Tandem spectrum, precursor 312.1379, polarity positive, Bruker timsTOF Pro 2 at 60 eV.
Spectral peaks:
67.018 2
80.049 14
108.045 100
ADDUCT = [M+H]+
CANDIDATE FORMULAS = C12H15F2N7O (0.0 ppm), C14H21N3O3S (+0.8 ppm), C8H22N7O2PS (+4.2 ppm), C12H26NO4PS (-4.5 ppm), C10H23ClN5O2P (+9.1 ppm); 35 CHNOPSFCl formulas within 10 ppm
FORMULA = C14H21N3O3S
FRAGMENTS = 108.045 C6H6NO+, 80.049 C5H6N+
SMILES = Cc1[nH]ccc1C(=O)NC1CCN(S(=O)(=O)C2CC2)CC1
